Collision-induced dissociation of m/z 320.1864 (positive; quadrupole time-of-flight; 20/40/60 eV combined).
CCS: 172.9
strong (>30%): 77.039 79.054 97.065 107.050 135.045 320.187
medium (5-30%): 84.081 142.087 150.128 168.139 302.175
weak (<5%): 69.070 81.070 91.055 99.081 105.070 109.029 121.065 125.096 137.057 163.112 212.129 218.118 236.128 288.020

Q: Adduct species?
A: [M+H]+
Q: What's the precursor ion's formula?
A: C18H26NO4+
Q: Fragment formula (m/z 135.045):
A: C8H7O2+
Q: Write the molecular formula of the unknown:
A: C18H25NO4
Q: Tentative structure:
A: CC1(C)CN(C(=O)c2ccoc2C2CC2)CC2(CCCOC2)O1
